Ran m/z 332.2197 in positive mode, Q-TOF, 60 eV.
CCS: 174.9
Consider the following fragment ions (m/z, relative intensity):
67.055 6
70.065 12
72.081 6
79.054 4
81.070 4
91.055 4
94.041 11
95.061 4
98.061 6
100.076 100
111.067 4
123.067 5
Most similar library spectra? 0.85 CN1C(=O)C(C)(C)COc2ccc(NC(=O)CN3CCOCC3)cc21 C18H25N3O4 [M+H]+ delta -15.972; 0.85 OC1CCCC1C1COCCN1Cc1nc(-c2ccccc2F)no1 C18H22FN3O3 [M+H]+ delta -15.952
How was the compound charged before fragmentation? [M+H]+
Which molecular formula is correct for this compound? C16H25N7O
Which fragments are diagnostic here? 100.076 = methylene-morpholinium
Canonical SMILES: c1cc2nnnn2nc1NCC1(CN2CCOCC2)CCCCC1
